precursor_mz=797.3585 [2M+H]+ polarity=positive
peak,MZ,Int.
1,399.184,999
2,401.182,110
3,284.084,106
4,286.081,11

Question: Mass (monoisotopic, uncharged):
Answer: 398.1761
Question: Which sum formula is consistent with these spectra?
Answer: C23H27ClN2O2
Question: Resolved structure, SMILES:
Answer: O=C(c1cccc(NC2CC(c3ccccc3Cl)C2)c1)N1CCCC(CO)C1
Question: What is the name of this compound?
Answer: [1-(3-{[3-(2-chlorophenyl)cyclobutyl]amino}benzoyl)piperidin-3-yl]methanol
Question: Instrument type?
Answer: Bruker timsTOF Pro 2
Question: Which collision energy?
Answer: 40 eV
Question: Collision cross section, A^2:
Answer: 276.9
